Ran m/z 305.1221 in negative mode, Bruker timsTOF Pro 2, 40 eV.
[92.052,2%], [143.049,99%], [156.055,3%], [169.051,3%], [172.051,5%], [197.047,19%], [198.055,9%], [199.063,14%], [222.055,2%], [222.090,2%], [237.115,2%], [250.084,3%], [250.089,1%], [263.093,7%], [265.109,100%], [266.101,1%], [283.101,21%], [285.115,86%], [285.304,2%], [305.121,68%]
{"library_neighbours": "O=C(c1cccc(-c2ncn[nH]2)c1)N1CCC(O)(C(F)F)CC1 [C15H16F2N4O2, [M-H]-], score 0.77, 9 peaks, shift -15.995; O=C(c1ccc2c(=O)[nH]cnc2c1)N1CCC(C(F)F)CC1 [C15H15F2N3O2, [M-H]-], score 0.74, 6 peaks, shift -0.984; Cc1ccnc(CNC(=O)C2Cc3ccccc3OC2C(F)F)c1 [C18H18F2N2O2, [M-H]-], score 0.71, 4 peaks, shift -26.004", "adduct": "[M-H]-", "neutral_mass": "306.1292", "formula": "C15H16F2N4O", "neutral_losses": "FH (hydrogen fluoride) to 285.115", "groups": "amide, benzene ring, piperidine", "smiles": "CC1CN(C(=O)c2cccc(-c3ncn[nH]3)c2)CCC1(F)F"}
